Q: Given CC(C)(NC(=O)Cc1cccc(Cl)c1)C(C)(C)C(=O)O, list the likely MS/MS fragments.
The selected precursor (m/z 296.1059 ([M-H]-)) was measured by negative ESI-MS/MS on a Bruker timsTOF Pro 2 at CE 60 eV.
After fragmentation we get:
moderate, 5 to 30%: m/z 125.0147 [C7H6Cl-]	144.1006
intense, over 30%: m/z 87.0466 [C4H7O2-]
CCS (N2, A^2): 171.9
